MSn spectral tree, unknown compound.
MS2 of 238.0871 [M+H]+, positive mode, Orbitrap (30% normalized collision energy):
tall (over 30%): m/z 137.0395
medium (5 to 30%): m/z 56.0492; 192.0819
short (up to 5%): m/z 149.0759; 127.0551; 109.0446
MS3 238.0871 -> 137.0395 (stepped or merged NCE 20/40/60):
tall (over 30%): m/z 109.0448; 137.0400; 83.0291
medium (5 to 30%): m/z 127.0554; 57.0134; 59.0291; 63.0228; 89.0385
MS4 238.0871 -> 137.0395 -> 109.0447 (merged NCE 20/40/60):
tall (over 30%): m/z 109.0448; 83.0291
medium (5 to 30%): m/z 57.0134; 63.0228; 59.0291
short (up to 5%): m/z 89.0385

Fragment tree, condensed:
C12H13FNO3+ -(C4H7NO2)-> C8H6FO+ -(CO)-> C7H6F+
formula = C12H12FNO3
smiles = Cc1cc(F)cc(C(=O)NC2(C(=O)O)CC2)c1
